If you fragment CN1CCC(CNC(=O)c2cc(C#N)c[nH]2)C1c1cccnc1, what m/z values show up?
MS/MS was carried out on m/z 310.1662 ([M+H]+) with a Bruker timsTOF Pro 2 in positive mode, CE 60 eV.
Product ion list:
> 30 %: 80.050 [C5H6N+] 96.081 [C6H10N+] 117.058 [C8H7N+] 118.065 [C8H8N+] 119.025 [C6H3N2O+] 120.082 [C8H10N+] 130.066 [C9H8N+]. 5–30 %: 91.029 [C5H3N2+] 91.055 92.050 [C6H6N+] 93.057 [C6H7N+] 94.065 [C6H8N+] 115.055 [C9H7+] 132.081 [C9H10N+] 143.074 [C10H9N+] 144.082 [C10H10N+].
Ion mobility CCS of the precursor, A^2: 182.4
